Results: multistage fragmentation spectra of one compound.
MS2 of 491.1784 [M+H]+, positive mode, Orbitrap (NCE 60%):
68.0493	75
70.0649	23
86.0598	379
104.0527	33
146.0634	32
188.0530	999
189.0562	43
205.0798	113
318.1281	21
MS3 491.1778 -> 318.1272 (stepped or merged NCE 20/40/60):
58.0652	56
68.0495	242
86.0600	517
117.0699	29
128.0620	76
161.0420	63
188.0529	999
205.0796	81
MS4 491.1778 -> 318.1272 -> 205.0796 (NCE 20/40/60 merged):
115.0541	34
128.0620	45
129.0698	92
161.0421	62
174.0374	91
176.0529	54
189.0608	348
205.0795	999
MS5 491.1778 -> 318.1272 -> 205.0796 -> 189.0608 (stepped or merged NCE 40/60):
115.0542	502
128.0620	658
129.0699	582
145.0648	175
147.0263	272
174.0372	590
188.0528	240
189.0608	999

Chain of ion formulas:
C23H31N4O4S2+ -(C7H11NO2S)-> C16H20N3O2S+ -(C5H7NO2)-> C11H13N2S+ -(H2N)-> C11H11NS+
1. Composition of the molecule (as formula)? C23H30N4O4S2
2. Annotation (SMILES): CC(=O)NC(C(=O)N1CC(O)CC1C(=O)NCc1ccc(-c2scnc2C)cc1)C(C)(C)S
